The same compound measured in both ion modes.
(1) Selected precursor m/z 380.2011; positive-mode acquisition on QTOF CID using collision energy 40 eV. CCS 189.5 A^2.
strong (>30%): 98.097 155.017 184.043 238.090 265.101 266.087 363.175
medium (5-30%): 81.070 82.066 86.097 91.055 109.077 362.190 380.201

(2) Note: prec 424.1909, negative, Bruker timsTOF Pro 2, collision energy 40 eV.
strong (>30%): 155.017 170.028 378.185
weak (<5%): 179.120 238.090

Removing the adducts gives 379.1938 from 380.2011 as [M+H]+; 379.1927 from 424.1909 as [M+HCOO]-.
formula: C19H29N3O3S
fragments: from the [M+HCOO]- precursor, 378.185 C19H28N3O3S-, 238.090 C12H16NO2S-, 170.028 C7H8NO2S-, 155.017 C7H7O2S-
smiles: Cc1ccc(S(=O)(=O)N2CCC(C(=O)NC3CCNC3(C)C)CC2)cc1
